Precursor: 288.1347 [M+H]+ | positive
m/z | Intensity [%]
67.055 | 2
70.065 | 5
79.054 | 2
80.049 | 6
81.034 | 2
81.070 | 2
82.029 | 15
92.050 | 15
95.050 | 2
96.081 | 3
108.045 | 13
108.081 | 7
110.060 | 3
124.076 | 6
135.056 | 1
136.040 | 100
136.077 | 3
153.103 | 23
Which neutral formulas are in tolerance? C15H17N3O3 (+1.5 ppm), C10H20F3N3OS (-1.7 ppm), C12H18FN3O4 (-2.5 ppm), C12H21ClF3NO (+3.6 ppm); 28 CHNOPSFCl formulas within 10 ppm. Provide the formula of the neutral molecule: C15H17N3O3. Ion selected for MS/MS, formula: C15H18N3O3+. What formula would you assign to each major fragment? 153.103 C8H13N2O+; 136.040 C7H6NO2+; 92.050 C6H6N+. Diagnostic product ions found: 70.065 = pyrrolinium (proline/pyrrolidine immonium). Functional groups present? amide; pyridine; pyrrolidine. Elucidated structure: Cc1cc(C2CCCN2C(=O)c2cncc(C)c2O)on1. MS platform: Bruker timsTOF Pro 2. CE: 40 eV. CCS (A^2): 164.1.
